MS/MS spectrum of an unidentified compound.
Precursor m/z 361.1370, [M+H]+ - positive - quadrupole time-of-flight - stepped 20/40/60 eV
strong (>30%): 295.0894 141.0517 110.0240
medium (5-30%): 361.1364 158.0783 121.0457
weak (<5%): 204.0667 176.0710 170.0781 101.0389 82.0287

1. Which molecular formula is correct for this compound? C19H18F2N2O3
2. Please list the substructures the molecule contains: amide, imide, benzene ring, aryl fluoride
3. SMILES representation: O=C(CN1C(=O)C2C3C=CC(C3)C2C1=O)NCCc1c(F)cccc1F
